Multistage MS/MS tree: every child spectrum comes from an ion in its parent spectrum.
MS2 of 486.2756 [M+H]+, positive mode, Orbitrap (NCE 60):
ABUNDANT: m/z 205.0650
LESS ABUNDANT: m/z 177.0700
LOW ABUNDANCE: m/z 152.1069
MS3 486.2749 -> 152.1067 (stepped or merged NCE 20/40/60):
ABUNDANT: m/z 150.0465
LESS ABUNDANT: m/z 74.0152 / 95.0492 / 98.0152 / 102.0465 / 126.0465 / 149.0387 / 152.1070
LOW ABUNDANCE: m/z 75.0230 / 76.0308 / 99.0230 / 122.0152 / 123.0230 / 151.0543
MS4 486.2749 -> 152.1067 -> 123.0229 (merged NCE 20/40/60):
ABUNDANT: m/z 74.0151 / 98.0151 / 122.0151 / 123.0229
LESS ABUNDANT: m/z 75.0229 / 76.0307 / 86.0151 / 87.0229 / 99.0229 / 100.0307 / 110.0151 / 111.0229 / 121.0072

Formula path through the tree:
C30H36N3O3+ -(C21H22N2O2)-> C9H14NO+
{"formula": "C30H35N3O3", "class": "Anthracenes / Anthracenecarboxylic acids and derivatives", "smiles": "O=C(c1c2ccccc2cc2ccccc12)N1CCC(N2CCCC(C(=O)N3CCOCC3)C2)CC1"}
